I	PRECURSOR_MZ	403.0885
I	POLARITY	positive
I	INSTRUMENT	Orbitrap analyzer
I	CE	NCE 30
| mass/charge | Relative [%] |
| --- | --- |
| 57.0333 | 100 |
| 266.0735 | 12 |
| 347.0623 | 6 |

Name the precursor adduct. [M+H]+. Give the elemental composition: C20H19ClN2O3S. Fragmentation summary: 347.0623 C17H16ClN2O2S+, 266.0735 C17H13ClN+, 57.0333 C3H5O+. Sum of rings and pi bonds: 12. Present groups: ketone; sulfonamide; benzene ring; aryl chloride. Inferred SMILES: CCC(=O)c1cc(-c2ccc(Cl)cc2)n(-c2ccc(S(N)(=O)=O)cc2)c1C.
